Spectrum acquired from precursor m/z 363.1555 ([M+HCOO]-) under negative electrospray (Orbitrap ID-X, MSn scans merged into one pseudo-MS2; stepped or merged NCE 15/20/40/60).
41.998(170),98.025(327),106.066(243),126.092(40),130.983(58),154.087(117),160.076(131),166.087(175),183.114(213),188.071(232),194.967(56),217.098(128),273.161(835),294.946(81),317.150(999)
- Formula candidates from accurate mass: C14H26ClF3O2 (-0.1 ppm), C15H24F2N2OS (-1.4 ppm), C17H22N2O4 (-2.1 ppm), C10H22N8O2S (-4.2 ppm), C12H25F3N2O2S (-5.0 ppm); 18 CHNOPSFCl formulas within 5 ppm
- Neutral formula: C17H22N2O4
- Substructure-indicative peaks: 41.998 = cyanate
- Annotated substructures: carboxylic acid, amide, lactam, benzene ring
- Canonical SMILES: C(=O)(O)c1cc(NC(=O)C2CC(=O)N(CC(C)C)C2)ccc1C
